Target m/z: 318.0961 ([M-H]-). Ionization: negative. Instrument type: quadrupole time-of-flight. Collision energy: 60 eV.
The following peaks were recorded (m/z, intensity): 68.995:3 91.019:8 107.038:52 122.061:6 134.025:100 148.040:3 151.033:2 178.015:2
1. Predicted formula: C14H16F3NO4
2. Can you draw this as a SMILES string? COc1cc(NC(=O)CC(C)(C)C(F)(F)F)ccc1C(=O)O
